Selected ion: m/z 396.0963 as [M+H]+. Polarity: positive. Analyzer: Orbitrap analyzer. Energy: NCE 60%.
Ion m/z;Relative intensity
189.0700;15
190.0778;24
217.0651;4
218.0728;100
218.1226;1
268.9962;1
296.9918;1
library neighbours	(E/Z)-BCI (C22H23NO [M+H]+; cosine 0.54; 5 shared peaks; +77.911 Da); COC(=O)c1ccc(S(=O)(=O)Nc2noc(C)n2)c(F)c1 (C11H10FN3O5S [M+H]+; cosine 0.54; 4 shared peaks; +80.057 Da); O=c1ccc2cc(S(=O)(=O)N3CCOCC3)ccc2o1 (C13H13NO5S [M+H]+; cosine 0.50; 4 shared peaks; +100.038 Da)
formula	C22H22BrNO
fragments	218.0728 C16H10O+; 217.0651 C16H9O+; 190.0778 C15H10+; 189.0700 C15H9+
groups	ketone; secondary amine; benzene ring; aryl bromide
smiles	O=C1C(=Cc2ccccc2)C(NC2CCCCC2)c2cc(Br)ccc21
